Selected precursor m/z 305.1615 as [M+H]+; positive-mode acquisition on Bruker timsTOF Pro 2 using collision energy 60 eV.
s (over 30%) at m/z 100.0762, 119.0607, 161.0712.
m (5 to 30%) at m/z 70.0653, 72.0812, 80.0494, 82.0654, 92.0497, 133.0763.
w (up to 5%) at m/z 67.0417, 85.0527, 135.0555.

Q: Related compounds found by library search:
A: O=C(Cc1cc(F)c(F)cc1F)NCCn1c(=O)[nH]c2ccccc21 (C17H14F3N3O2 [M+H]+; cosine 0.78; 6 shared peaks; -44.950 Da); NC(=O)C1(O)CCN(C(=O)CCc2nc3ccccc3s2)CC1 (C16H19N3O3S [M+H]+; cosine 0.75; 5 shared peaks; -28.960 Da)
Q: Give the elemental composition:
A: C15H20N4O3
Q: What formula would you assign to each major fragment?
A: 161.0712 C9H9N2O+, 119.0607 C7H7N2+, 100.0762 C5H10NO+
Q: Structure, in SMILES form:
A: CC1OCCNC1C(=O)NCCn1c(=O)[nH]c2ccccc21
